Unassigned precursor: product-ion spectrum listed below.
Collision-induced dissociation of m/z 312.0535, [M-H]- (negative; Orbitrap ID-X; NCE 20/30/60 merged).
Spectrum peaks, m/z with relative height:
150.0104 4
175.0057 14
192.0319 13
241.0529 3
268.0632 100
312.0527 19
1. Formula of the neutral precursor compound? C16H12ClN3O2
2. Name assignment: 4-[5-amino-4-(4-chlorophenyl)-1H-pyrazol-1-yl]benzoic acid
3. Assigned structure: Nc1c(-c2ccc(Cl)cc2)cnn1-c1ccc(C(=O)O)cc1
